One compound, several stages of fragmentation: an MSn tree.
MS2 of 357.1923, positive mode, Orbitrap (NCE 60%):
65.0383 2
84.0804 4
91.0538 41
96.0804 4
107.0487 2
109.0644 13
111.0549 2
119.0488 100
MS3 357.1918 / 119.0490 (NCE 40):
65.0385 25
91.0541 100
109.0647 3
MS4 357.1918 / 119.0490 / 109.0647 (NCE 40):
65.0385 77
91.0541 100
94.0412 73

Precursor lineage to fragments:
C19H25N4O3+, minus C11H18N4O2 gives C8H7O+
ADDUCT: [M+H]+
FORMULA: C19H24N4O3
SMILES: C(C(=O)Nc1cc(C)on1)N1CCC(NC(=O)c2ccccc2C)CC1
